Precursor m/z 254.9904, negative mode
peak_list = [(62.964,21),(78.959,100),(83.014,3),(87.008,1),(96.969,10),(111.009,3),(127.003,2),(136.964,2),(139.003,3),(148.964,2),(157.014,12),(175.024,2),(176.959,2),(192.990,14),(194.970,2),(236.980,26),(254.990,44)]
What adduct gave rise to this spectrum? [M-H]-. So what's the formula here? C6H9O9P. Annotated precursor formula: C6H8O9P-. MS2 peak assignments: 236.980 C6H6O8P-, 192.990 C5H6O6P-, 157.014 C6H5O5-, 78.959 O3P-, 62.964 O2P-. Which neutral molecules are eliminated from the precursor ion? H2O (water) to 236.980, H3O4P (phosphoric acid) to 157.014. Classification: Furanones. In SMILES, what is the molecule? O=C1OC(C(O)CO)C(O)=C1OP(=O)(O)O. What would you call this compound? L-Ascorbic acid 2-phosphate. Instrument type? Orbitrap ID-X, MSn scans merged into one pseudo-MS2. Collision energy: merged NCE 20/30/40/60.
